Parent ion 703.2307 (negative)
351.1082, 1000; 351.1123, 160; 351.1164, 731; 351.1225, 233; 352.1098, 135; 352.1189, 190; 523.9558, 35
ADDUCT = [2M-H]-
FORMULA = C17H21ClN2O4
PRECURSOR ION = C34H41Cl2N4O8-
FRAGMENTS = 351.1123 C17H20ClN2O4-
INSTRUMENT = Bruker timsTOF Pro 2
COLLISION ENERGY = 20 eV
CCS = 254.4
